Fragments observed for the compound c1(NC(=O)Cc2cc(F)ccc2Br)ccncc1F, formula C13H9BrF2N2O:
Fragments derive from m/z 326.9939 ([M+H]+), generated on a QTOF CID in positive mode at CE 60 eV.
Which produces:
mass	Relative	Annotation
113.0516	100
108.0375	11	C7H5F+
96.0249	8	C5H3FN+
186.9553	7	C7H5BrF+
107.0299	5
93.0451	3	C5H5N2+
